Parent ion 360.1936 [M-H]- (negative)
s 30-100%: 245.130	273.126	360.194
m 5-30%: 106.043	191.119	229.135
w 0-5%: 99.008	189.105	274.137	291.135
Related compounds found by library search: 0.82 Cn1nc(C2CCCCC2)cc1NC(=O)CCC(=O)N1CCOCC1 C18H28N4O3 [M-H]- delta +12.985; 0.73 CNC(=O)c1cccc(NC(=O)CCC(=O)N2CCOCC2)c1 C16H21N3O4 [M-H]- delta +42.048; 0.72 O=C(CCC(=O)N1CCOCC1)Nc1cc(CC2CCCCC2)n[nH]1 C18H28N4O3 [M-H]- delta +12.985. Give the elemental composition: C19H27N3O4. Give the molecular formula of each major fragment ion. 273.126 C15H17N2O3-, 245.130 C14H17N2O2-, 229.135 C14H17N2O-, 191.119 C11H15N2O-. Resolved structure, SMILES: O=C(CCC(=O)N1CCN(Cc2cccc(O)c2)CC1)N1CCOCC1. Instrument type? Bruker timsTOF Pro 2. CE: 20/40/60 eV combined. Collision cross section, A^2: 184.1.
